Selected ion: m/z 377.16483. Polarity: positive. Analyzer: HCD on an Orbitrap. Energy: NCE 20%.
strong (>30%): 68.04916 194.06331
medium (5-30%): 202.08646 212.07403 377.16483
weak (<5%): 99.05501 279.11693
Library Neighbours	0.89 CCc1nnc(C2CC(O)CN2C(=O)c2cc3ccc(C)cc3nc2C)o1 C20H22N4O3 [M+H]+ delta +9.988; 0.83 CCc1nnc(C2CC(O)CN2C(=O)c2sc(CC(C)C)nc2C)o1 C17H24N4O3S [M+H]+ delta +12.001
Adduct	[M+H]+
Neutral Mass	376.1569
Formula	C18H24N4O3S
Precursor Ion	C18H25N4O3S+
Rdbe	9
Smiles	CCc1nnc(C2CC(O)CN2C(=O)c2sc(C3CCCC3)nc2C)o1
